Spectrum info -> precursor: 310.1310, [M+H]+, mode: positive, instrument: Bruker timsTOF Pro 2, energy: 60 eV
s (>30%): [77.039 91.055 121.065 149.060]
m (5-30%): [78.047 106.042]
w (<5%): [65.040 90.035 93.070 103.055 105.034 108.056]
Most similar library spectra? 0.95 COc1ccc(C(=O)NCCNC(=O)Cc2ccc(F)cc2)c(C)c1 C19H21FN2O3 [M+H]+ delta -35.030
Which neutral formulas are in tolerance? C10H17F2N5O4 (-3.7 ppm), C16H15N5O2 (+3.7 ppm), C11H13F2N9 (-8.0 ppm); 31 CHNOPSFCl formulas within 10 ppm
Which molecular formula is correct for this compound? C16H15N5O2
Can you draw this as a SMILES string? COc1ccc(C(=O)Nc2cccc(-c3nnn[nH]3)c2)c(C)c1
